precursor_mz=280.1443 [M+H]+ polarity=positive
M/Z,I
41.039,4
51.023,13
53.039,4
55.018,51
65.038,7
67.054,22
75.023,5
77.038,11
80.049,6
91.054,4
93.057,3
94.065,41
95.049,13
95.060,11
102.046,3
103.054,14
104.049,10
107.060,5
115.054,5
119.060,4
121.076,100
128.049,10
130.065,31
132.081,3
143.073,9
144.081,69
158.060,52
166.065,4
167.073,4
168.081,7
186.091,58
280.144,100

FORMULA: C17H17N3O
CLASS: Indoles and derivatives / N-alkylindoles
SMILES: Cn1cc(C(=O)C2CCc3nc[nH]c3C2)c2ccccc21
NAME: Ramosetron
INSTRUMENT: Orbitrap ID-X, MSn scans merged into one pseudo-MS2
COLLISION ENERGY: merged NCE 20/40/45/60
